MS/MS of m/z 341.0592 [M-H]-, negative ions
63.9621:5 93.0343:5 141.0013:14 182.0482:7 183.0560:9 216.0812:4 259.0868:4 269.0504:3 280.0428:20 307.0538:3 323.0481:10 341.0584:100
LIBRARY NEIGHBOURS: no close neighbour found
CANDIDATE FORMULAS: C12H12ClF5N4 (-1.7 ppm), C17H17ClF2OS (+2.4 ppm), C17H14N2O4S (-2.8 ppm), C15H13F3N2O2S (+4.4 ppm); 57 CHNOPSFCl formulas within 5 ppm
FORMULA: C17H14N2O4S
CLASS: Benzene and substituted derivatives / Sulfanilides
SMILES: O=C(C=CC#Cc1cccc(NS(=O)(=O)c2ccccc2)c1)NO
NAME: oxamflatin
INSTRUMENT: Orbitrap ID-X
COLLISION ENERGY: NCE 20/30/45/60 merged
